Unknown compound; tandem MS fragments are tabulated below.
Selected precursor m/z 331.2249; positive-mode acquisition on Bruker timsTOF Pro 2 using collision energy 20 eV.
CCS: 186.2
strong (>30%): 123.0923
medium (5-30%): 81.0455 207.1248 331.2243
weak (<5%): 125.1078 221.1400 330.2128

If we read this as [M+H]+, the neutral should be 331.2249 - 1.0073 = 330.2176 Da.
Formula: C17H26N6O, +2.5 ppm, RDBE 8 (one of 17 candidates at 10 ppm).
Candidate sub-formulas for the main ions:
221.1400 C11H17N4O+, loss of C6H10N2
207.1248 C10H15N4O+, loss of C7H12N2
123.0923 C7H11N2+, loss of C10H16N4O
81.0455 C4H5N2+, loss of C13H22N4O
Cleavage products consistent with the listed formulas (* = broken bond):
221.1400 *CN1CC(C(=O)NC)C(c2cnn(C)c2)C1
207.1248 *N1CC(C(=O)NC)C(c2cnn(C)c2)C1
123.0923 *Cc1cnn(C(C)C)c1
81.0455 *c1cnn(C)c1
Compound: CNC(=O)C1CN(Cc2cnn(C(C)C)c2)CC1c1cnn(C)c1; Formula: C17H26N6O
Stereochemistry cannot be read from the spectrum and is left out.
